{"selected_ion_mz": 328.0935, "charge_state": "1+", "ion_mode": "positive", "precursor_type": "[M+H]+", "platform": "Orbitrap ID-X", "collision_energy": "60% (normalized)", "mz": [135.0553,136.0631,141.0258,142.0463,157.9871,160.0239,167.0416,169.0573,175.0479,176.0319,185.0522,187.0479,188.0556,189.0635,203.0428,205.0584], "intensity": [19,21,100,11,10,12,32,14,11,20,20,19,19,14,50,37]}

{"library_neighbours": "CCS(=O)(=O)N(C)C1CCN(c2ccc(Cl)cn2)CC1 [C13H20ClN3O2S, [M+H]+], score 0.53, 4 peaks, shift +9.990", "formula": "C11H16F3N3O3S", "fragments": "205.0584 C8H8F3N2O+; 203.0428 C8H6F3N2O+; 141.0258 C6H3F2N2+", "smiles": "CCNS(=O)(=O)c1ccc(C(F)(F)F)nc1NCCOC"}
